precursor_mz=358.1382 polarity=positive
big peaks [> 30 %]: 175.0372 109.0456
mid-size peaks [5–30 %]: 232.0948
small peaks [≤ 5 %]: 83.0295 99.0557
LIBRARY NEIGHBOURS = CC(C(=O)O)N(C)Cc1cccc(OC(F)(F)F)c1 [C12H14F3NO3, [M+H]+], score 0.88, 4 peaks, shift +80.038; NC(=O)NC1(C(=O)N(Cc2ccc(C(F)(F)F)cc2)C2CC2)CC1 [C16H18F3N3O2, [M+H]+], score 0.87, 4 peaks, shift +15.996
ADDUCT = [M+H]+
FORMULA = C16H18F3N3O3
SMILES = CCC(NCc1ccccc1OC(F)(F)F)C(=O)Nc1cc(C)on1
INSTRUMENT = Bruker timsTOF Pro 2
COLLISION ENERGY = 40 eV
CCS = 176.8
